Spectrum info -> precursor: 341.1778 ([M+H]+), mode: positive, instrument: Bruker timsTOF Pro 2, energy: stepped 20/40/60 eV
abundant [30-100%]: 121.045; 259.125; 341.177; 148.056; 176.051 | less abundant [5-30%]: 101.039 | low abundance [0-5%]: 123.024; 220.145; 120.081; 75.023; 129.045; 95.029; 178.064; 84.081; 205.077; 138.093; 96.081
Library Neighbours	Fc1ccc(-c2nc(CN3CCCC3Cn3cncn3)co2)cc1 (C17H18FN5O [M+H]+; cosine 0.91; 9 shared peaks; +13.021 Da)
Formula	C19H21FN4O
Fragments	259.125 C15H16FN2O+; 176.051 C10H7FNO+; 148.056 C9H7FN+
Smiles	Cc1cnn(CC2CCCN2Cc2coc(-c3cccc(F)c3)n2)c1
Name	2-(3-fluorophenyl)-4-({2-[(4-methyl-1H-pyrazol-1-yl)methyl]pyrrolidin-1-yl}methyl)-1,3-oxazole
